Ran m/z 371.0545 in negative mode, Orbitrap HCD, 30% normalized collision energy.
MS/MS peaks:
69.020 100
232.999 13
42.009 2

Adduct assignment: [M-H]-. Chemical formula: C13H11F3N6O2S. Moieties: amide; benzene ring; thiazole; trifluoromethyl. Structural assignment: O=C(CCCn1cnnn1)Nc1nc2ccc(OC(F)(F)F)cc2s1.
